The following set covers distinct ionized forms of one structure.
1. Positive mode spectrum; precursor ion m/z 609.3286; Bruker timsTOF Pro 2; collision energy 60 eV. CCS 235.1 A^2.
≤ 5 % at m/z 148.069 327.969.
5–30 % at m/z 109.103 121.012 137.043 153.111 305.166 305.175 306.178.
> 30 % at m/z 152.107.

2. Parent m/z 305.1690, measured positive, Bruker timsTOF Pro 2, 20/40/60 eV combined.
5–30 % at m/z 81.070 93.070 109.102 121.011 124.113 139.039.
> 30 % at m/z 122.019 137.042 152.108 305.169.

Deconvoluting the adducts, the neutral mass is 304.1607 from 609.3286 as [2M+H]+; 304.1617 from 305.1690 as [M+H]+.
Which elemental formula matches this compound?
C17H24N2OS
Major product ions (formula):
from the [2M+H]+ precursor, 137.043 C8H9S+, 121.012 C7H5S+, 109.103 C8H13+
Top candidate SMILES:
CSc1ccc(CNC(=O)CC2CC3CCC(C2)N3)cc1
